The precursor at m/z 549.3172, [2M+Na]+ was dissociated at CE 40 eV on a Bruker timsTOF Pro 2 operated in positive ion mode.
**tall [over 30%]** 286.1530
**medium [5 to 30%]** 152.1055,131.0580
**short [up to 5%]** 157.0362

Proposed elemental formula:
C14H21N3O2
SMILES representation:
C(NC(=O)NCC1(O)CCCCC1)c1ccccn1
